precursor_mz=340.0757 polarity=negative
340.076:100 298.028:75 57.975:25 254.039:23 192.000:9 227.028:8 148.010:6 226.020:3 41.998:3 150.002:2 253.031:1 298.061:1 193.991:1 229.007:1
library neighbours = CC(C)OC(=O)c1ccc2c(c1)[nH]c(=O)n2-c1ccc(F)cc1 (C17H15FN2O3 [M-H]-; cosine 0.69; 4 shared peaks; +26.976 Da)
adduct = [M-H]-
candidate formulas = C17H15N3O3S (-1.3 ppm), C15H9F2N7O (-2.0 ppm), C10H18ClFN5O3P (+2.9 ppm), C19H16ClNO3 (+3.2 ppm); 43 CHNOPSFCl formulas within 5 ppm
formula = C17H15N3O3S
neutral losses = C3H6 (propene) to 298.028
diagnostic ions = 41.998 = cyanate
groups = ester, amide, benzene ring, pyridine, thiazole
smiles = CC(C)OC(=O)c1ccc2nc(NC(=O)c3cccnc3)sc2c1
instrument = Orbitrap ID-X
collision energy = stepped or merged NCE 20/45/60
